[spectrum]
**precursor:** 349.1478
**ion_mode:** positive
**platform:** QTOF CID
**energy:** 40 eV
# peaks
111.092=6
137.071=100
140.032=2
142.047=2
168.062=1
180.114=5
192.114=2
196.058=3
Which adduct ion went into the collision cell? [M+H]+. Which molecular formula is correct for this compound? C17H18F2N4O2. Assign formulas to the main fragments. 137.071 C7H9N2O+, 111.092 C6H11N2+. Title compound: N-[1-(2,6-difluorophenyl)-2-oxopyrrolidin-3-yl]-1,3,5-trimethyl-1H-pyrazole-4-carboxamide. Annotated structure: Cc1nn(C)c(C)c1C(=O)NC1CCN(c2c(F)cccc2F)C1=O.
